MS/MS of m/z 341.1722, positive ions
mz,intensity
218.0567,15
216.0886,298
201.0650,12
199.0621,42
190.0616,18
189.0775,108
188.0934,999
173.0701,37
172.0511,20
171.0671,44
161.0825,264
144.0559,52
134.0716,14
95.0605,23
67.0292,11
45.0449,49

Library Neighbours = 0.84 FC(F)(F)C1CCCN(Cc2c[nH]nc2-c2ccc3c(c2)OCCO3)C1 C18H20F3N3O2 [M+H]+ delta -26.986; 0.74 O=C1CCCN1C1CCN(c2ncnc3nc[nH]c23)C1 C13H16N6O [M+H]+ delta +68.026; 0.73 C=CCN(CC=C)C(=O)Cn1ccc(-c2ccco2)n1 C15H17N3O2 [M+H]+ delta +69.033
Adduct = [M+H]+
Formula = C17H20N6O2
Fragments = 216.0886 C10H10N5O+; 199.0621 C10H7N4O+; 188.0934 C9H10N5+; 171.0671 C9H7N4+; 144.0559 C8H6N3+
Groups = lactam; pyridine; pyrimidine
Smiles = Cc1cc(Nc2cc(N)ncn2)c(=O)n2c1C(=O)NC21CCCCC1
Name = Tomivosertib
Instrument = Orbitrap ID-X
Collision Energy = NCE 60%
